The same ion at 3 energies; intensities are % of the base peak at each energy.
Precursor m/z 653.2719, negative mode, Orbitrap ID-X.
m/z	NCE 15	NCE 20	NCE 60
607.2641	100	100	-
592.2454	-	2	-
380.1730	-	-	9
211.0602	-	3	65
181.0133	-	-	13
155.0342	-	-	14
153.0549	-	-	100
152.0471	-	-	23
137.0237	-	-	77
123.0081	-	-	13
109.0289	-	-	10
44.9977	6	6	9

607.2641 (C33H39N2O9-) dominates at low energy and 153.0549 (C8H9O3-) at high energy.
ADDUCT	[M+HCOO]-
FORMULA	C33H40N2O9
CLASS	Alkaloids and derivatives > Yohimbine alkaloids
NAME	reserpine
SMILES	COC(=O)C1C2CC3c4[nH]c5cc(OC)ccc5c4CCN3CC2CC(OC(=O)c2cc(OC)c(OC)c(OC)c2)C1OC
MAIN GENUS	Rauvolfia
